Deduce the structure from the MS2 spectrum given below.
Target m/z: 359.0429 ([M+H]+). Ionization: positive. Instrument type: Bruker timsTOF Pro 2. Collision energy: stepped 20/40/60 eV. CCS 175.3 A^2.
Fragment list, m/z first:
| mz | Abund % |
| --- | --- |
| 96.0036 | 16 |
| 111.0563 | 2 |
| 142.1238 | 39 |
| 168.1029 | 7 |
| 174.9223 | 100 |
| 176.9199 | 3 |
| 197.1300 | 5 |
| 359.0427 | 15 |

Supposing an [M+H]+ ion, M works out to 359.0429 - 1.0073 = 358.0356 Da.
The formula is C14H19BrN2O2S (+1.6 ppm, RDBE 6).
Reading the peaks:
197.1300 C10H17N2O2+, loss of C4H3BrS
174.9223 C5H4BrS+, loss of C9H16N2O2
168.1029 C9H14NO2+, loss of C5H6BrNS
142.1238 C8H16NO+, loss of C6H4BrNOS
96.0036 C5H4S+, loss of C9H16BrN2O2
Likely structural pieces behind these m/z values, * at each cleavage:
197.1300 *CNC(=O)N1CCOC(C)(C2CC2)C1
174.9223 *Cc1ccc(Br)s1
168.1029 *C(=O)N1CCOC(C)(C2CC2)C1
142.1238 *N1CCOC(C)(C2CC2)C1
Structure: CC1(C2CC2)CN(C(=O)NCc2ccc(Br)s2)CCO1 (C14H19BrN2O2S).
